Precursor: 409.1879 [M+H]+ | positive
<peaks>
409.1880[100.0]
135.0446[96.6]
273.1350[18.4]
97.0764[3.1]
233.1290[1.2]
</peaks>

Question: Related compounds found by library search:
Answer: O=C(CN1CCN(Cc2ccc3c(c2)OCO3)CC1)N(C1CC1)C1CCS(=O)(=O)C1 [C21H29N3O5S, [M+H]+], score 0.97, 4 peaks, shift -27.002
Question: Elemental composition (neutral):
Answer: C22H24N4O4
Question: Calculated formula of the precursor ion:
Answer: C22H25N4O4+
Question: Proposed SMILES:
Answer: O=C1CN(C(=O)CN2CCN(Cc3ccc4c(c3)OCO4)CC2)c2ccccc2N1
Question: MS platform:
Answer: Bruker timsTOF Pro 2
Question: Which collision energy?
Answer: 20 eV
Question: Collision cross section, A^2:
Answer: 194.8
